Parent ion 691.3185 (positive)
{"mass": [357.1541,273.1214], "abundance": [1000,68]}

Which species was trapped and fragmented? [2M+Na]+. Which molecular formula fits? C16H22N4O4. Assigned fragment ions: 273.1214 C13H18N2NaO3+. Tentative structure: Cc1nc(C2(NC(=O)CCN3C(=O)CCC3=O)CCCCC2)no1. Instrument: Bruker timsTOF Pro 2. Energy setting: 20/40/60 eV combined. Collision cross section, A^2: 252.2.
